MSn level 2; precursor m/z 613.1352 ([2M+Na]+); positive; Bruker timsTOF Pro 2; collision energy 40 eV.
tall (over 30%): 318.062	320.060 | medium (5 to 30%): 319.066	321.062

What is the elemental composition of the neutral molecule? C13H14ClN3O3.
